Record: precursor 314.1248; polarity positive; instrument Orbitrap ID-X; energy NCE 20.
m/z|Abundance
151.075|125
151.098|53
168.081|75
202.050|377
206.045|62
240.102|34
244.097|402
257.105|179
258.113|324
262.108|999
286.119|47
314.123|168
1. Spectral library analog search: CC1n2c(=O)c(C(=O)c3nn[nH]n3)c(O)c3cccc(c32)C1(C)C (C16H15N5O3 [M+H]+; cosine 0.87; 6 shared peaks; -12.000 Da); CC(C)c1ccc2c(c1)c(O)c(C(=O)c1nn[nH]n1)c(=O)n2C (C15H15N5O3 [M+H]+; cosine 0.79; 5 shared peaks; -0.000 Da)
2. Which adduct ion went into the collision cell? [M+H]+
3. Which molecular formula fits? C15H15N5O3
4. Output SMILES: CCCCn1c(=O)c(C(=O)c2nn[nH]n2)c(O)c2ccccc21
